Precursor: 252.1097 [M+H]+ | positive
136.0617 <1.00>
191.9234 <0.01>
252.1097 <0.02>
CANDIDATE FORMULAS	C7H14FN5O4 (-2.2 ppm), C10H13N5O3 (+2.3 ppm), C10H21NO2S2 (+4.2 ppm), C8H18N3O4P (-4.3 ppm), C9H18ClN3O3 (-5.0 ppm); 6 CHNOPSFCl formulas within 5 ppm
FORMULA	C10H13N5O3
PRECURSOR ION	C10H14N5O3+
FRAGMENTS	136.0617 C5H6N5+
RDBE	7
CLASS	Nucleosides, nucleotides, and analogues / 5-deoxyribonucleosides
NP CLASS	Carbohydrates / Nucleosides / Purine nucleos(t)ides
GROUPS	alcohol; imidazole; pyrimidine
SMILES	c1(N)ncnc2c1ncn2C1OC(C)C(O)C1O
NAME	5'-deoxyadenosine
REPORTED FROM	Escherichia coli
INSTRUMENT	Orbitrap ID-X
COLLISION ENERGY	NCE 20
